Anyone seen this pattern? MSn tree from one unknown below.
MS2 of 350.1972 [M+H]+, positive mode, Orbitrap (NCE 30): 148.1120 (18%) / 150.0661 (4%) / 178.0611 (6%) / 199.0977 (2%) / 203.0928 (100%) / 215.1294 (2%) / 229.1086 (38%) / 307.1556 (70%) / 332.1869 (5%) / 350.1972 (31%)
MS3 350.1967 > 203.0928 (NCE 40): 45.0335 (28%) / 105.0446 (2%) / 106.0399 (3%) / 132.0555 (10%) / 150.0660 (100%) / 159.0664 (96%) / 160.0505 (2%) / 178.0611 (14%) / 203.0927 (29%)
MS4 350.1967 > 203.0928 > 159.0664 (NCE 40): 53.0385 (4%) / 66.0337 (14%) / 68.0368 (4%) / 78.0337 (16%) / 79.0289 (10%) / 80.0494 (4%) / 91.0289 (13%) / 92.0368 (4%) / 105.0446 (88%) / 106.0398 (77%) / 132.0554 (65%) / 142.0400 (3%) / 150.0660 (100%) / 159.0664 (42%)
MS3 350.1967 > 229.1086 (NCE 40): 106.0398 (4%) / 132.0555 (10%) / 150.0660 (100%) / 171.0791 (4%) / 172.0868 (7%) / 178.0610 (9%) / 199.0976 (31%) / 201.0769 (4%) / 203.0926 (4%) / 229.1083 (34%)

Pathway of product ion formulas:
C20H24N5O+ -(C10H13N)-> C10H11N4O+ -(C2H4O)-> C8H7N4+
C20H24N5O+ -(C8H11N)-> C12H13N4O+
{"formula": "C20H23N5O", "smiles": "Cc1ccc(C)c(N2CCN(C(=O)c3cc(C)n4nccc4n3)CC2)c1", "name": "1-(2,5-DIMETHYLPHENYL)-4-{7-METHYLPYRAZOLO[1,5-A]PYRIMIDINE-5-CARBONYL}PIPERAZINE"}
